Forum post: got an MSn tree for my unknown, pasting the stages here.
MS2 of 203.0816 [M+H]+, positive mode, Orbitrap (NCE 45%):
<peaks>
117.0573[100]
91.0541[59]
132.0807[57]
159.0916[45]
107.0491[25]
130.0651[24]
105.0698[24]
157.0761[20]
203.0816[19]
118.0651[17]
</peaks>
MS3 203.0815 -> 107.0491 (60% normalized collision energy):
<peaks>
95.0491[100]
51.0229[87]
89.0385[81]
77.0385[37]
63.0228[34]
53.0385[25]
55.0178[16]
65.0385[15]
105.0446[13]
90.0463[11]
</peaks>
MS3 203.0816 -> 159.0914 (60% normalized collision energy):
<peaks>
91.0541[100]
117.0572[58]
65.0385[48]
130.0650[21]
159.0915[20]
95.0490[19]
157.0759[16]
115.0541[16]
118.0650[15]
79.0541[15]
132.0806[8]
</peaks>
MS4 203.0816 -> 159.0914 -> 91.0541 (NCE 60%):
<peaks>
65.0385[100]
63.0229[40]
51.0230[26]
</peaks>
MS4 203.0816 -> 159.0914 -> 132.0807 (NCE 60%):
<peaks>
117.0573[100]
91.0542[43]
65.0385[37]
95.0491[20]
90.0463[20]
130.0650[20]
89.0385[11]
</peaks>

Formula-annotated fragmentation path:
C11H11N2O2+ -(C4H4N2O)-> C7H7O+
C11H11N2O2+ -(CO2)-> C10H11N2+ -(C3H4N2)-> C7H7+
C11H11N2O2+ -(CO2)-> C10H11N2+ -(CHN)-> C9H10N+
Identify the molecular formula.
C11H10N2O2
Structure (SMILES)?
Cc1cc(C(=O)O)ccc1-n1cccn1
Title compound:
3-methyl-4-(1H-pyrazol-1-yl)benzoic acid
